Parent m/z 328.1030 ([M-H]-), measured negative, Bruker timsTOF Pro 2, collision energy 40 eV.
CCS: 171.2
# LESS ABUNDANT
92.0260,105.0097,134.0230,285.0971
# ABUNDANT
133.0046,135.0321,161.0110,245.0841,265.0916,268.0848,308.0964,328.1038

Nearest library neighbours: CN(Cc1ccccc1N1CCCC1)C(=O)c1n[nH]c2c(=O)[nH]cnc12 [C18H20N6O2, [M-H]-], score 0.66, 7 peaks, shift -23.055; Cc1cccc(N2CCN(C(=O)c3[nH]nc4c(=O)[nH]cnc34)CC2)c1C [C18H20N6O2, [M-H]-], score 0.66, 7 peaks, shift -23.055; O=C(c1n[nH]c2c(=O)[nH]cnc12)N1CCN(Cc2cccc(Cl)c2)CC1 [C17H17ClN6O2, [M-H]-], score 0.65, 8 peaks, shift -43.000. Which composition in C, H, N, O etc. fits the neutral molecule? C13H14F3N5O2. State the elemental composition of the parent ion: C13H13F3N5O2-. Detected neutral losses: FH (hydrogen fluoride) to 308.0964. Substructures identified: amide; piperidine; pyrazole; pyrimidine; trifluoromethyl. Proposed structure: CC1CCC(C(F)(F)F)CN1C(=O)c1n[nH]c2c(=O)[nH]cnc12.
